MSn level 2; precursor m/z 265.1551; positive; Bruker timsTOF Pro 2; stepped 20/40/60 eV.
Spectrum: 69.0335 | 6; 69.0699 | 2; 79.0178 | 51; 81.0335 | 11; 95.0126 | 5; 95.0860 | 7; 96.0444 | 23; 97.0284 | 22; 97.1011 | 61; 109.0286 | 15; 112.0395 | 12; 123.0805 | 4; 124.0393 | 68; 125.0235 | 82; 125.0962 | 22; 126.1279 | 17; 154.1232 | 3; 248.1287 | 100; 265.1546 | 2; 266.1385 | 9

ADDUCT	[M+H]+
FORMULA	C14H20N2O3
NEUTRAL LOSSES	H3N (ammonia) to 248.1287
SMILES	NC(=O)c1ccc(CNC(=O)C2CCCCCC2)o1
